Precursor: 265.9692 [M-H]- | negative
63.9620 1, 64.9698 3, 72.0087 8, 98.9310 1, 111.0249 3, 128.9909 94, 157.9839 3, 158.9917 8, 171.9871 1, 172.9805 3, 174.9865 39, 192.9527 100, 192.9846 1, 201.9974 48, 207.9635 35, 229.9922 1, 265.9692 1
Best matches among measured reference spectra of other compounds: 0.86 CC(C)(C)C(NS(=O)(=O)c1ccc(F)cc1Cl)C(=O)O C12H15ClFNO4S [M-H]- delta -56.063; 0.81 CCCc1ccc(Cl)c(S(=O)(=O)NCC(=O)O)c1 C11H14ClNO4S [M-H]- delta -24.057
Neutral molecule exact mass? 266.9768
Which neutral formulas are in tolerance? C5H9F3NO2PS2 (+0.1 ppm), C8H7ClFNO4S (-1.3 ppm), C7H5ClF2N3O2P (-4.2 ppm); 17 CHNOPSFCl formulas within 5 ppm
What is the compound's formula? C8H7ClFNO4S
Main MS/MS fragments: 201.9974 C7H5FNO3S-, 192.9527 C6H3ClFO2S-, 128.9909 C6H3ClF-
How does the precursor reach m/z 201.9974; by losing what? CHClO
Any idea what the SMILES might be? O=C(O)CNS(=O)(=O)c1ccc(F)cc1Cl
MS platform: Orbitrap ID-X
Which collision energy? NCE 30%
